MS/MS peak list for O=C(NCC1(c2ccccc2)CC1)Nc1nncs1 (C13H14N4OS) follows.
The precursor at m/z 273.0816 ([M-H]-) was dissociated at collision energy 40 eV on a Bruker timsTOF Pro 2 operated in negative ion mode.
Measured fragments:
**minor (0-5%)** 214.099
**moderate (5-30%)** 66.009; 72.986
**major (30-100%)** 99.998
